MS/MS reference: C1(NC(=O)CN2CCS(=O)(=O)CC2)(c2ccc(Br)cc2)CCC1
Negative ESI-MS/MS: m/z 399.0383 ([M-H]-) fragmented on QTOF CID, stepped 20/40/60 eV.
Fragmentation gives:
m/e  RA  Annotation
78.9189  12  Br-
252.9980  73
279.0117  20
281.0301  85
307.0466  53  C14H16BrN2O-
335.0781  23  C16H20BrN2O-
371.0122  6  C14H16BrN2O3S-
399.0383  100
